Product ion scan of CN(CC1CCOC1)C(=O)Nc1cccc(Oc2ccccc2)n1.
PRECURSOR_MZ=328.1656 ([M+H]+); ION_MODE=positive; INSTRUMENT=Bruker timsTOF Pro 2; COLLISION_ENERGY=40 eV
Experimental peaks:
213.0664	100
185.0723	2
170.0609	20
119.0249	3
116.1080	4
83.0504	5
CCS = 178.1
